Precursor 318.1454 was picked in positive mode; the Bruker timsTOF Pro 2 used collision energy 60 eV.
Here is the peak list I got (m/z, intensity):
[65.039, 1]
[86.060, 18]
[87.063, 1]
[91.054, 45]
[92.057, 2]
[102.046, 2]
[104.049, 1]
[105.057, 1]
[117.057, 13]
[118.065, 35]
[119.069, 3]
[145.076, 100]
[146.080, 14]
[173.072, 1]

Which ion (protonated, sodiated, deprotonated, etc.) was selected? [M+H]+
Parent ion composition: C16H20N3O4+
To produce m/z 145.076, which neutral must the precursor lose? C7H11NO4
Which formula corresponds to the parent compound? C16H19N3O4
Unsaturation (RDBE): 9
Substructures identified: carboxylic acid, amide, benzene ring, morpholine, pyrazole
Compound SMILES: Cn1nc(CC(=O)N2CCOCC2CC(=O)O)c2ccccc21
